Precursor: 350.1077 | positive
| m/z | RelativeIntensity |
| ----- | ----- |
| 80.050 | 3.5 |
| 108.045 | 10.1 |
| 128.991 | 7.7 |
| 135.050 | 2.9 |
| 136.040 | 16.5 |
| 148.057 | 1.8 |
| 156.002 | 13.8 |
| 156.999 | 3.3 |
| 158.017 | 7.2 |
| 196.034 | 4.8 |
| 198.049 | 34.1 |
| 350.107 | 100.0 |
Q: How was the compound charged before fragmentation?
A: [M+H]+
Q: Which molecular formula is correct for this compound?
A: C17H17ClFN3O2
Q: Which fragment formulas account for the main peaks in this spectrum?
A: 198.049 C10H10ClFN+; 156.002 C7H4ClFN+; 136.040 C7H6NO2+
Q: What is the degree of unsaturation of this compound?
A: 10
Q: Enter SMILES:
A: O=C(NC1CCN(c2ccc(F)c(Cl)c2)C1)c1ncoc1C1CC1
Q: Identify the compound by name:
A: N-[1-(3-chloro-4-fluorophenyl)pyrrolidin-3-yl]-5-cyclopropyl-1,3-oxazole-4-carboxamide
Q: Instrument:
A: Bruker timsTOF Pro 2
Q: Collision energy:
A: 20/40/60 eV combined
Q: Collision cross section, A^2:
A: 182.3
